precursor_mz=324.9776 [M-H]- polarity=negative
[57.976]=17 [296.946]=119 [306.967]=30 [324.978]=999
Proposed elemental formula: C11H11BrN4OS. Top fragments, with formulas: 306.967 C11H8BrN4S-; 296.946 C9H6BrN4OS-. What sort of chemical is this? Organosulfur compounds > Thioethers > Aryl thioethers. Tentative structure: CCSc1nc(=O)c(-c2cc(Br)ccc2N)n[nH]1. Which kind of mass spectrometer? Orbitrap ID-X. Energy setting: NCE 20.
